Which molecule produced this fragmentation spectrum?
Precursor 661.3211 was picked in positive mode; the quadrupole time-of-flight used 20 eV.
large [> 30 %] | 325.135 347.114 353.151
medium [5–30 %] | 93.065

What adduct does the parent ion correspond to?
[2M+H]+
So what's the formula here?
C18H22N2O4
How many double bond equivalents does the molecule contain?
9
Structure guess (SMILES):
COc1ccc(CC2CCN(C(=O)c3cc(OC)no3)CC2)cc1
